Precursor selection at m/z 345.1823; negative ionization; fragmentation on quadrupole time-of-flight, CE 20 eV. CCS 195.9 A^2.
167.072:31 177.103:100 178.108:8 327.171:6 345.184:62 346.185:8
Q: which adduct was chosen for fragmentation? [M-H]-
Neutral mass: 346.1893
MolecularFormula: C19H26N2O4
Give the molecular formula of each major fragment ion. 327.171 C19H23N2O3-, 177.103 C10H13N2O-, 167.072 C9H11O3-
Which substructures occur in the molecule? carboxylic acid, amide, benzene ring
Compound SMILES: CC(C)NC(=O)c1ccc(NC(=O)CC2(C(=O)O)CCCCC2)cc1
